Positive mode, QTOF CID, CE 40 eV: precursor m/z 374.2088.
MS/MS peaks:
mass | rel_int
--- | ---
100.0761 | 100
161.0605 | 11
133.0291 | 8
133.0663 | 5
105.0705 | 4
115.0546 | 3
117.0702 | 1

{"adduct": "[M+H]+", "formula": "C20H27N3O4", "groups": "amide; tertiary amine; benzene ring; piperazine; morpholine", "smiles": "C=CCOc1ccccc1C(=O)N1CCN(C(=O)CN2CCOCC2)CC1"}
